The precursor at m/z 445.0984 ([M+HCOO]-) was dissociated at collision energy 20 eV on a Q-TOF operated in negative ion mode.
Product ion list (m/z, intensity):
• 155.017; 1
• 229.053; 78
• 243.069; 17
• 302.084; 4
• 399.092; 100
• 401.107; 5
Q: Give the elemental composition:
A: C19H17FN4O3S
Q: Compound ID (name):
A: 1-(4-fluorophenyl)-5-{2-hydroxy-3-[(thiophen-2-yl)methoxy]propyl}-1H,4H,5H-pyrazolo[3,4-d]pyrimidin-4-one
Q: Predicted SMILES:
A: O=c1c2cnn(-c3ccc(F)cc3)c2ncn1CC(O)COCc1cccs1
